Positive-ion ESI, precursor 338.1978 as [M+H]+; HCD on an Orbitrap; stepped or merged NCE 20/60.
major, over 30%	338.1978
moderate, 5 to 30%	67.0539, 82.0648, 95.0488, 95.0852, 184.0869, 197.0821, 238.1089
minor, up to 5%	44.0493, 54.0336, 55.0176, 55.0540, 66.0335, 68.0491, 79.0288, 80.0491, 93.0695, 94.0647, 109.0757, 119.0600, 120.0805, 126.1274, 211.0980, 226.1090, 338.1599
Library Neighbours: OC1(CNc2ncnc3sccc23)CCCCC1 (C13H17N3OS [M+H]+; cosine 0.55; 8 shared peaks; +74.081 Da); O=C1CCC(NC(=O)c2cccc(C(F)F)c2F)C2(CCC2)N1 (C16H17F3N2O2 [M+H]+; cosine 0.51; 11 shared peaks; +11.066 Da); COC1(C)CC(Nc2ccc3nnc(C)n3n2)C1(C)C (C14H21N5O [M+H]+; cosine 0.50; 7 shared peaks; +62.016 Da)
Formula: C19H23N5O
Precursor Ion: C19H24N5O+
Smiles: CN(CC1CCCCC1O)c1ccc2nnc(-c3ccccc3)n2n1
